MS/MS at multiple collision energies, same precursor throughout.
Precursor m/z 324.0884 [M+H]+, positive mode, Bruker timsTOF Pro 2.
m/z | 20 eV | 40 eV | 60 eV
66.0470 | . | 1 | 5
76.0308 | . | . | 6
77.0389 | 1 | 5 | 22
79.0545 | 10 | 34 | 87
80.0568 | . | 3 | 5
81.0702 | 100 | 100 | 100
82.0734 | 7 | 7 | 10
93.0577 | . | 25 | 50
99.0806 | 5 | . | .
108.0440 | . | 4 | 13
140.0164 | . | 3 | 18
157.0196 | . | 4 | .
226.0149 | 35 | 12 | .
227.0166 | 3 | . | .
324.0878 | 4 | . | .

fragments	226.0149 C7H7F3NO2S+, 140.0164 C6H6NOS+, 93.0577 C6H7N+, 81.0702 C6H9+, 79.0545 C6H7+, 77.0389 C6H5+
formula	C13H16F3NO3S
smiles	O=S(=O)(c1ccc(NC2CCC(O)CC2)cc1)C(F)(F)F
name	4-[(4-trifluoromethanesulfonylphenyl)amino]cyclohexan-1-ol
